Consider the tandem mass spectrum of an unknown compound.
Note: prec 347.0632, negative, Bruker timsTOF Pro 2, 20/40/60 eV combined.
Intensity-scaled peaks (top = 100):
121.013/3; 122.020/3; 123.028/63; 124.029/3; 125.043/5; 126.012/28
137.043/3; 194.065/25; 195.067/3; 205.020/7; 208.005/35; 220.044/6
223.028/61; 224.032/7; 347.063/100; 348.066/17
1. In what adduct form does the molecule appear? [M-H]-
2. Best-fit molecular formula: C17H17ClN2O2S
3. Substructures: amide; benzene ring; thiophene; aryl chloride
4. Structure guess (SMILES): CN(CC(=O)Nc1cccc(Cl)c1)C(=O)c1cc2c(s1)CCC2
